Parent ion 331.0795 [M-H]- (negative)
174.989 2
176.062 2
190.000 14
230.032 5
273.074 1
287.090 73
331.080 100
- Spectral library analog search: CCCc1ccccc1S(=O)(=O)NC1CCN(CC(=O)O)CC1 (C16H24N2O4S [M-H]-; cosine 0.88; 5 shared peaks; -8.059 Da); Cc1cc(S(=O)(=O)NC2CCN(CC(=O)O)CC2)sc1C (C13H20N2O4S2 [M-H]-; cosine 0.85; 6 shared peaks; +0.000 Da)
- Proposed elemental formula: C13H20N2O4S2
- Fragment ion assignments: 287.090 C12H19N2O2S2-, 230.032 C9H12NO2S2-, 190.000 C6H8NO2S2-
- So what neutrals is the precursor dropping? CO2 (carbon dioxide) to 287.090
- how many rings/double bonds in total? 5
- What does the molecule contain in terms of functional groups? carboxylic acid; tertiary amine; sulfonamide; piperidine; thiophene
- Structural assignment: C1CN(CC(=O)O)CCC1NS(=O)(=O)c1sc(C)cc1C
- Instrument: Bruker timsTOF Pro 2
- CE: 20 eV
- Collision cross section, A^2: 175.5
